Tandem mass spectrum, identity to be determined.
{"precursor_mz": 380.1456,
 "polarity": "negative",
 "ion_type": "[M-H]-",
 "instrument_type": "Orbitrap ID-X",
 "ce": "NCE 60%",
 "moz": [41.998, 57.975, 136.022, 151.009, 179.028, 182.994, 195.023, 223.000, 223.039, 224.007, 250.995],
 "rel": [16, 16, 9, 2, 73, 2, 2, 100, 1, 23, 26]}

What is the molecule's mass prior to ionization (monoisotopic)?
381.1545
Elemental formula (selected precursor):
C18H26N3O2S2-
Determine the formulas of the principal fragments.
250.995 C10H7N2O2S2-; 224.007 C9H8N2OS2-; 223.000 C9H7N2OS2-; 179.028 C8H7N2OS-; 41.998 CNO-
Which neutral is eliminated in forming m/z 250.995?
C8H19N
Diagnostic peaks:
41.998 = cyanate
What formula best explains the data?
C18H27N3O2S2
Hydrogen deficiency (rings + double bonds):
7
Substructure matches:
amide, thioether, thiophene, pyrimidine
Top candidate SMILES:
CCCCN(CCCC)C(=O)CSc1nc2sc(C)c(C)c2c(=O)[nH]1
